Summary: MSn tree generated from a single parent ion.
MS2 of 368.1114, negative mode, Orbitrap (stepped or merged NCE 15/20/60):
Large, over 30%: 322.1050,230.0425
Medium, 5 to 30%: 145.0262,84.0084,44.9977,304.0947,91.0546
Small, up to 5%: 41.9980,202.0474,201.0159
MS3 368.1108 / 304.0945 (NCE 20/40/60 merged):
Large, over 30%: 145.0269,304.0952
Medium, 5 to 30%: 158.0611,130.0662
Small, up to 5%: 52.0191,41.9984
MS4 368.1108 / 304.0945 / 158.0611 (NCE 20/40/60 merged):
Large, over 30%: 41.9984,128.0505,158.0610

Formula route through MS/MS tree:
C18H17F3NO4-, minus CH4O3 gives C17H13F3NO-, minus C7H5F3 gives C10H8NO-
Give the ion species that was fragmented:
[M+HCOO]-
Deduce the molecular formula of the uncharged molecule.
C17H16F3NO2
SMILES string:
O=C(NCC(O)Cc1ccccc1)c1cccc(C(F)(F)F)c1
